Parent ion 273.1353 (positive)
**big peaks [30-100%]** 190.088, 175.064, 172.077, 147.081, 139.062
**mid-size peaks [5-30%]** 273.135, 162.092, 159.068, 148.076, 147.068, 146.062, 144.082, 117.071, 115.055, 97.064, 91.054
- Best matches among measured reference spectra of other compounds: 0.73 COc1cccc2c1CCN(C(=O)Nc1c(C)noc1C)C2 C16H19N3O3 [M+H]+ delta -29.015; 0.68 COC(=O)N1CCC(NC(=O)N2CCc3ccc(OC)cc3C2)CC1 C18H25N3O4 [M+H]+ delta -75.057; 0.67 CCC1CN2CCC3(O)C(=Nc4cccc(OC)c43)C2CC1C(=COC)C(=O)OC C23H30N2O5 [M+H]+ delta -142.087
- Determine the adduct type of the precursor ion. [M+H]+
- Formulas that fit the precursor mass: C14H16N4O2 (+2.6 ppm), C12H21N2O3P (-3.5 ppm), C13H20O6 (+7.5 ppm); 20 CHNOPSFCl formulas within 10 ppm
- Molecular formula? C14H16N4O2
- Can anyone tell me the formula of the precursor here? C14H17N4O2+
- Assigned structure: COc1cccc2c1CCN(C(=O)c1cnnn1C)C2
- MS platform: Bruker timsTOF Pro 2
- Collision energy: 40 eV
- Collision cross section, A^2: 166.3
